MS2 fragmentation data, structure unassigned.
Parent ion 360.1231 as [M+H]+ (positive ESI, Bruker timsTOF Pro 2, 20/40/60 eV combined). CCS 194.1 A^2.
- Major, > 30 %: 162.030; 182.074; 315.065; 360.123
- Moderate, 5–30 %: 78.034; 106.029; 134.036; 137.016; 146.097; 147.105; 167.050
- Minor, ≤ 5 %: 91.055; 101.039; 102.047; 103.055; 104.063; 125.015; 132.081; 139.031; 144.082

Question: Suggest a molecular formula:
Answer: C17H18ClN5O2
Question: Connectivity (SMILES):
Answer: CN(C)CC(NC(=O)c1ccc2n[nH]c(=O)n2c1)c1ccc(Cl)cc1
